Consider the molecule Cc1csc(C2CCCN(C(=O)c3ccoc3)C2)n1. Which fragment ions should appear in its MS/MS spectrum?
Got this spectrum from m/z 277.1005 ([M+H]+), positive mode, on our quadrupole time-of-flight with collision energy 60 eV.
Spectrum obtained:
67.0183 36 C4H3O+
95.0135 999 C5H3O2+
112.0222 28 C5H6NS+
113.0292 23 C5H7NS+
137.0303 38 C7H7NS+
150.0379 182 C8H8NS+
151.0452 116 C8H9NS+
166.0690 27 C9H12NS+
Collision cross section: 156.7
